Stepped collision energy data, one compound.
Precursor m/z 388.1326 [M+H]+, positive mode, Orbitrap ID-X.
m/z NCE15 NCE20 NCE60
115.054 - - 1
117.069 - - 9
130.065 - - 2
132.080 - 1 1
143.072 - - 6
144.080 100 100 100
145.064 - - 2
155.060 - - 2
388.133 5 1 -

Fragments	144.080 C10H10N+
Formula	C19H21N3O4S
Smiles	c1(NC(C)=O)cc(S(=O)(=O)NCCc2c[nH]c3ccccc23)ccc1OC
